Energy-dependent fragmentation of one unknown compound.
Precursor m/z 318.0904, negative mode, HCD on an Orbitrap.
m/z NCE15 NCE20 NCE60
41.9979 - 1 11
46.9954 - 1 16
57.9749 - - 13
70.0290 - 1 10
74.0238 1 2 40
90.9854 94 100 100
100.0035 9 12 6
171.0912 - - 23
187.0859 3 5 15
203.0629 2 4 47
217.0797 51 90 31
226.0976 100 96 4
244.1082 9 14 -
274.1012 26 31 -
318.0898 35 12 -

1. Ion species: [M-H]-
2. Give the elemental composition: C15H17N3O3S
3. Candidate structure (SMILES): N#Cc1cc2c(nc1SCC(=O)NCC(=O)O)CCCCC2
